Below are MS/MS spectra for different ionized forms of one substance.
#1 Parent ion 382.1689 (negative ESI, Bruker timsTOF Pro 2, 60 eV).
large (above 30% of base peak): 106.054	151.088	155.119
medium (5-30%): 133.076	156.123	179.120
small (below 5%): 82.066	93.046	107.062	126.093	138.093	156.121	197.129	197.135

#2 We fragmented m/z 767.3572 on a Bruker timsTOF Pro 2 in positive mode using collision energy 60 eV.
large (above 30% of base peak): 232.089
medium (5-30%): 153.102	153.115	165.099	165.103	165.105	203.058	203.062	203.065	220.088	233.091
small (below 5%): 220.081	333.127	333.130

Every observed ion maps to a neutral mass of 383.1762 from 382.1689 as [M-H]-; 383.1750 from 767.3572 as [2M+H]+.
Predicted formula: C20H22FN5O2. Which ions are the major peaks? from the [M-H]- precursor, 151.088 C8H11N2O-, 133.076 C8H9N2-, 93.046 C5H5N2-. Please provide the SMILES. Cc1c(C(=O)NCC2CCCOC2c2cn[nH]c2)cnn1-c1ccc(F)cc1.
